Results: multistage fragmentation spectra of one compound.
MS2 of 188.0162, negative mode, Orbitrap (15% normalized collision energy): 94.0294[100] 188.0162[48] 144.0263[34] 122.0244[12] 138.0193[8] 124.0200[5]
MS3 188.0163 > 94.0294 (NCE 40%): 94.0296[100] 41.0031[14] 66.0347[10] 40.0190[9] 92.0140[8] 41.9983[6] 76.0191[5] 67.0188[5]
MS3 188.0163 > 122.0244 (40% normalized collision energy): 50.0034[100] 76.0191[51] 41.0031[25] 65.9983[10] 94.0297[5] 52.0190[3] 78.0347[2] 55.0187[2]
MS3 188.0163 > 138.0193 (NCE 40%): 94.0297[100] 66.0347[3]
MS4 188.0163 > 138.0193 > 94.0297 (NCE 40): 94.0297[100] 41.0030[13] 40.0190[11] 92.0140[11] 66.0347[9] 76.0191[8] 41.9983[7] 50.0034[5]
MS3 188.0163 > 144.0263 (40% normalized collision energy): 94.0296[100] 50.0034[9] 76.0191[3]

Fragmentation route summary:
C7H4F2NO3- -(C2F2O2)-> C5H4NO-
C7H4F2NO3- -(CF2O)-> C6H4NO2-
C7H4F2NO3- -(CF2)-> C6H4NO3- -(CO2)-> C5H4NO-
C7H4F2NO3- -(CO2)-> C6H4F2NO-
1. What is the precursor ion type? [M-H]-
2. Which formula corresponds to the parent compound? C7H5F2NO3
3. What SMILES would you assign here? O=C(O)c1cccc(OC(F)F)n1
4. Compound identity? 6-(Difluoromethoxy)picolinic acid
